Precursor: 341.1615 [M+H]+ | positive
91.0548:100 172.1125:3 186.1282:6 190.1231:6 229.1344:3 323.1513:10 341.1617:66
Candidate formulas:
C13H23F3N4OS (-0.7 ppm), C18H20N4O3 (+2.0 ppm), C14H28O7S (-4.0 ppm), C13H20F4N4O2 (+5.8 ppm), C18H23ClF2N2 (+7.2 ppm); 50 CHNOPSFCl formulas within 10 ppm
So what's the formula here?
C18H20N4O3
Identify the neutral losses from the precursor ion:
H2O (water) to 323.1513
How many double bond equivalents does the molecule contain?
11
Suggested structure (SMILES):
OC1(Cc2nc(-c3ccon3)no2)CCCN(Cc2ccccc2)C1
Instrument:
Bruker timsTOF Pro 2
Energy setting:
stepped 20/40/60 eV
CCS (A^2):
177.2
